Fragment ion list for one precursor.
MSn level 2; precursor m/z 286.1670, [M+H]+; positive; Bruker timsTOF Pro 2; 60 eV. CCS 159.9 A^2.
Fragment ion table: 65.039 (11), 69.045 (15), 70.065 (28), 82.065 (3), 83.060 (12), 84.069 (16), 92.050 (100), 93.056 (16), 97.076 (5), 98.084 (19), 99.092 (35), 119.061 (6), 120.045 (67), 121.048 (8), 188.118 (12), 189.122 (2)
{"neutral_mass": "285.1590", "precursor_ion": "C15H20N5O+", "formula": "C15H19N5O", "smiles": "c1cncc(CC(=O)N2CCN(C)C(c3ncc[nH]3)C2)c1", "name": "1-[3-(1H-imidazol-2-yl)-4-methylpiperazin-1-yl]-2-(pyridin-3-yl)ethan-1-one"}
